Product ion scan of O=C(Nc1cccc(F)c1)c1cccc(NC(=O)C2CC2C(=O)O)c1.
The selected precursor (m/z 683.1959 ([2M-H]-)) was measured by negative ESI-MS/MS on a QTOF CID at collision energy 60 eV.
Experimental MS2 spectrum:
mz 136.0200 intens 3 = C7H3FNO-; mz 160.0770 intens 8 = C10H10NO-; mz 229.0783 intens 14 = C13H10FN2O-; mz 297.1047 intens 100 = C17H14FN2O2-
CCS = 260.8
